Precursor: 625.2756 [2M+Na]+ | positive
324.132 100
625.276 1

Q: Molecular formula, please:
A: C16H19N3O3
Q: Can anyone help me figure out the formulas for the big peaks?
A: 324.132 C16H19N3NaO3+
Q: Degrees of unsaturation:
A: 9
Q: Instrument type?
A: Bruker timsTOF Pro 2
Q: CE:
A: 20 eV
Q: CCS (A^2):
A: 245.7
